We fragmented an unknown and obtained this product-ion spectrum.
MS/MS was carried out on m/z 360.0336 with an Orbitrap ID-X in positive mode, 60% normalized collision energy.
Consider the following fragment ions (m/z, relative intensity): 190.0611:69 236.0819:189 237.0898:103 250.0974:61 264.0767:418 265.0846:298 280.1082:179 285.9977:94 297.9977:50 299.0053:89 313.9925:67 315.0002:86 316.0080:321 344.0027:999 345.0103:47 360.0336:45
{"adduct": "[M+H]+", "formula": "C16H14BrN3O2", "smiles": "COc1cc2ncnc(Nc3cccc(Br)c3)c2cc1OC"}
